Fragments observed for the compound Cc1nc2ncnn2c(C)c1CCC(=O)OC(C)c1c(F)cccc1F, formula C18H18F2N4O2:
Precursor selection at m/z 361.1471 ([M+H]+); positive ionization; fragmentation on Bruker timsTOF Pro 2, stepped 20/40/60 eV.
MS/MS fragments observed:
94.066	133
135.079	22
148.075	54
161.083	93
162.090	512
203.093	37
221.104	999
361.148	537
